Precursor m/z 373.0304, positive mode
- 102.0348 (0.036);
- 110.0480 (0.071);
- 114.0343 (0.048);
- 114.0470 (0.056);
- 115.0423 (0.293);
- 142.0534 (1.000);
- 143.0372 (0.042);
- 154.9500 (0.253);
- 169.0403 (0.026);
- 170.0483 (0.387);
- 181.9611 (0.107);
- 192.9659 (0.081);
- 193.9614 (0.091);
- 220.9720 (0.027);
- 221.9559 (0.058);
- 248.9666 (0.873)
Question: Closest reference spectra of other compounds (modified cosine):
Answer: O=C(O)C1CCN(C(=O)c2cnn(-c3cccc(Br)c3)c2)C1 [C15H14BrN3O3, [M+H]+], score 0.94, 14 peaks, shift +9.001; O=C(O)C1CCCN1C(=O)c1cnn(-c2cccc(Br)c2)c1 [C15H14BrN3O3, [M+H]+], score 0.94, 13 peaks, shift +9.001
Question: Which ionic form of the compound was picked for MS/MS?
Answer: [M+H]+
Question: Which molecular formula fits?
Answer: C16H13BrN4O2
Question: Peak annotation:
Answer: 248.9666 C10H6BrN2O+; 170.0483 C10H6N2O+; 154.9500 C6H4Br+; 142.0534 C9H6N2+; 110.0480 C5H6N2O+
Question: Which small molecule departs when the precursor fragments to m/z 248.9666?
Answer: C6H8N2O
Question: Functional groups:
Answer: amide; methoxy; benzene ring; pyridine; pyrazole; aryl bromide
Question: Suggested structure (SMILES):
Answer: COc1ncccc1NC(=O)c1cnn(-c2cccc(Br)c2)c1
Question: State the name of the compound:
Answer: 1-(3-bromophenyl)-N-(2-methoxypyridin-3-yl)-1H-pyrazole-4-carboxamide
Question: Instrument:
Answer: Bruker timsTOF Pro 2
Question: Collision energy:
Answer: 60 eV
Question: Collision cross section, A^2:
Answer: 188.7
